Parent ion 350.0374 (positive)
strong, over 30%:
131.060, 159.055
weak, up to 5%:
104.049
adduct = [M+H]+
neutral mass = 349.0288
formula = C15H12ClN3O3S
precursor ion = C15H13ClN3O3S+
fragments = 159.055 C9H7N2O+; 131.060 C8H7N2+
groups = sulfonamide; benzene ring; furan; aryl chloride
smiles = O=S(=O)(NCc1nccnc1-c1ccco1)c1ccccc1Cl
instrument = Orbitrap ID-X
collision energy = NCE 30
